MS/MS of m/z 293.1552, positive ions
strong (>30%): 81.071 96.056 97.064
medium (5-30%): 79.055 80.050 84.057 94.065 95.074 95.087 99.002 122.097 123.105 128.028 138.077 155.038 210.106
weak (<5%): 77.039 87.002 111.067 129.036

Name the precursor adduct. [M+H]+
Formulas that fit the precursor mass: C14H22F2O4 (-2.4 ppm), C13H20N6S (+3.1 ppm), C11H22FN4O2P (+5.1 ppm), C17H24O2S (-6.1 ppm), C14H25FO3S (-10.0 ppm); 21 CHNOPSFCl formulas within 10 ppm
Which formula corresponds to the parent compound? C13H20N6S
Precursor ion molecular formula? C13H21N6S+
Inferred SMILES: c1(CNc2nnc(CC3CCCCC3)s2)cnnn1C
Instrument: Bruker timsTOF Pro 2
Collision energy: 60 eV
CCS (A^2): 178.0
